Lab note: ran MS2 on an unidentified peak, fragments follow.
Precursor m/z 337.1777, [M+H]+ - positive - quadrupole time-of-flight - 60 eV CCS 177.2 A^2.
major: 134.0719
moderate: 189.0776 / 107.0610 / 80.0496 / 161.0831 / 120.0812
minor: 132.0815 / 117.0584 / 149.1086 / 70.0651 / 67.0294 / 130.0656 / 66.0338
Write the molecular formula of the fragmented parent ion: C18H21N6O+
Which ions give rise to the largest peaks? 189.0776 C9H9N4O+; 161.0831 C8H9N4+; 120.0812 C8H10N+; 107.0610 C6H7N2+; 80.0496 C5H6N+
Calculated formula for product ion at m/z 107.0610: C6H7N2+
Determine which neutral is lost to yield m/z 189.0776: C9H12N2
Top-ranked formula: C18H20N6O
Double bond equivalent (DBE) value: 12
SMILES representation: Cc1cc(C)n2nc(CC(=O)N3CCCC3c3ccccn3)nc2n1
